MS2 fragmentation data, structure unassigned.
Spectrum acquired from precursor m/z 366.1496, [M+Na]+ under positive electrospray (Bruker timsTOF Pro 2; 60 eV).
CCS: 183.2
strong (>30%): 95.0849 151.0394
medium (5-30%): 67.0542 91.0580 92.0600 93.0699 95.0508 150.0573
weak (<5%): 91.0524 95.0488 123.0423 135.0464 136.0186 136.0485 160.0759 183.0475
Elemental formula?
C17H23F2NO4
Top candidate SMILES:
COc1ccc(C(=O)NCC2(OC)CCCCC2)c(OC(F)F)c1
